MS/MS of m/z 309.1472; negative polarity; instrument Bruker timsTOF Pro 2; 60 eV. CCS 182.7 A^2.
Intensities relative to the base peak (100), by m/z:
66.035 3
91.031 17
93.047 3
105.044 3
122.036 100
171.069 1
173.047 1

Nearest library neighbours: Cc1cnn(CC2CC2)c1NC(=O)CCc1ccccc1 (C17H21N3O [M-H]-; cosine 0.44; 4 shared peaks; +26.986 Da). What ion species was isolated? [M-H]-. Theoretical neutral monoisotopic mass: 310.1542. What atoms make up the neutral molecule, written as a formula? C16H18N6O. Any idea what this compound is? N-[1-(2-cyanoethyl)-3-methyl-1H-pyrazol-5-yl]-6-(cyclopropylamino)pyridine-3-carboxamide. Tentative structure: Cc1cc(NC(=O)c2ccc(NC3CC3)nc2)n(CCC#N)n1.
